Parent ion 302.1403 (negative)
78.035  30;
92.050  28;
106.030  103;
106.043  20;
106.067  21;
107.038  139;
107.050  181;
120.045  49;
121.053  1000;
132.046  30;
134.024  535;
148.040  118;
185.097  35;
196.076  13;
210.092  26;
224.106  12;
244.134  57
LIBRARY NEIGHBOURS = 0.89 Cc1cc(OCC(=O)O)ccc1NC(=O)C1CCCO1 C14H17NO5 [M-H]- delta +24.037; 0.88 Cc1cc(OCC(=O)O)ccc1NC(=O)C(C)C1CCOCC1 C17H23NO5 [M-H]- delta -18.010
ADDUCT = [M-H]-
NEUTRAL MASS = 303.1471
CANDIDATE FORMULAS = C9H23ClFN5O3 (+0.8 ppm), C12H24F3NO2S (-1.3 ppm), C17H21NO4 (+1.7 ppm), C14H22FNO5 (-2.1 ppm), C10H18F5N5 (-2.2 ppm); 23 CHNOPSFCl formulas within 10 ppm
FORMULA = C17H21NO4
FRAGMENTS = 148.040 C8H6NO2-, 134.024 C7H4NO2-, 121.053 C7H7NO-, 107.050 C7H7O-, 107.038 C6H5NO-
RDBE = 8
SMILES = C(=O)(O)COc1ccc(NC(=O)C2CCC=CCC2)c(C)c1
INSTRUMENT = Bruker timsTOF Pro 2
COLLISION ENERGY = 60 eV
CCS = 181.6
